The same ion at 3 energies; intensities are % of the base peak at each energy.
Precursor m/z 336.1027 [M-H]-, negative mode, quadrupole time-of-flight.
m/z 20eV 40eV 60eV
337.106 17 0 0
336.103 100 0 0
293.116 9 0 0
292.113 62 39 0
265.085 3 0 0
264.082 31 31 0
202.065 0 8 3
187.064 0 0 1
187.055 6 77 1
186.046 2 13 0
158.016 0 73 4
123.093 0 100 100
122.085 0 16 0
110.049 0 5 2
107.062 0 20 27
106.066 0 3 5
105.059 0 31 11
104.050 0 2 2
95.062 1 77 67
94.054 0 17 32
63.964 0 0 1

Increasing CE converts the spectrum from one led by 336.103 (C15H18N3O4S-) to one led by 123.093 (C7H11N2-).
{"fragments": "292.113 C14H18N3O2S-; 264.082 C12H14N3O2S-; 187.055 C7H11N2O2S-; 186.046 C7H10N2O2S-; 158.016 C5H6N2O2S-; 123.093 C7H11N2-; 122.085 C7H10N2-; 107.062 C6H7N2-", "formula": "C15H19N3O4S", "smiles": "c1(C)nn(CC)c(C)c1S(=O)(=O)Nc1ccc(C)c(C(=O)O)c1", "name": "5-(1-ethyl-3,5-dimethyl-1H-pyrazole-4-sulfonamido)-2-methylbenzoic acid"}
